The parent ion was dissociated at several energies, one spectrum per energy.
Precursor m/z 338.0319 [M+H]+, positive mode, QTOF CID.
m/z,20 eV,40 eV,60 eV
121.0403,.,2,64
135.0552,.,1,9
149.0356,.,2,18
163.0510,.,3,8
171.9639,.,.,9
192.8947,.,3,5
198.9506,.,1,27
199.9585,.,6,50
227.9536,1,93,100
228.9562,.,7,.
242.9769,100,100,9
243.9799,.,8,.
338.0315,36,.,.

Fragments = 242.9769 C8H8BrN2O2+, 199.9585 C6H5BrN2O+, 198.9506 C6H4BrN2O+
Formula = C11H14BrF2N3O2
Smiles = COc1ncc(NC(=O)N(C)CC(F)F)c(C)c1Br
